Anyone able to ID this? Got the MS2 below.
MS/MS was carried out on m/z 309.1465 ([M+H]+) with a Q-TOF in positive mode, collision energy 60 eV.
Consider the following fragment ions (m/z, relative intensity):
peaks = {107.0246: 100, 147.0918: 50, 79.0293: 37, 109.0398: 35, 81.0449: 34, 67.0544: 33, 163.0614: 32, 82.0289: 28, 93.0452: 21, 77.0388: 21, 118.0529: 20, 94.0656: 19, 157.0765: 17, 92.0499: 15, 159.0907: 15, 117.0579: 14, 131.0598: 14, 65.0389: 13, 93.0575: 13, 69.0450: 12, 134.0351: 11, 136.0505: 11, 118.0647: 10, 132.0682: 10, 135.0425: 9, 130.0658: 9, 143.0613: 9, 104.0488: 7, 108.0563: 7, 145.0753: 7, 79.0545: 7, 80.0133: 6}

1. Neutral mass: 308.1386
2. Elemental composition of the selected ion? C16H17N6O+
3. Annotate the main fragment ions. 163.0614 C7H7N4O+, 159.0907 C10H11N2+, 157.0765 C10H9N2+, 147.0918 C9H11N2+, 118.0529 C7H6N2+, 93.0452 C5H5N2+, 81.0449 C4H5N2+, 79.0293 C4H3N2+
4. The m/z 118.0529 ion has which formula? C7H6N2+
5. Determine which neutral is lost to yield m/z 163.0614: C9H10N2
6. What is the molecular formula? C16H16N6O
7. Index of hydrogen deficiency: 12
8. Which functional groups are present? aniline nitrogen, pyrimidine
9. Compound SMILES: Cc1noc2ncnc(N3CC(c4ncc(C5CC5)cn4)C3)c12
